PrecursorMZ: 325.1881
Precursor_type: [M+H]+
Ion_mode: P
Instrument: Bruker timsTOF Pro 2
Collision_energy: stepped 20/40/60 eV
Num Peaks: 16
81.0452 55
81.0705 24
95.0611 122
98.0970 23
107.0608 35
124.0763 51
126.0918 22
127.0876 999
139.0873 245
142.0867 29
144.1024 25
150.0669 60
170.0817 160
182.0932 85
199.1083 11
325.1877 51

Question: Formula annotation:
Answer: C15H24N4O4
Question: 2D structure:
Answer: COCCn1cc(CNC(=O)N2CCC(C(=O)O)C(C)C2)cn1
Question: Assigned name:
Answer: 1-({[1-(2-methoxyethyl)-1H-pyrazol-4-yl]methyl}carbamoyl)-3-methylpiperidine-4-carboxylic acid
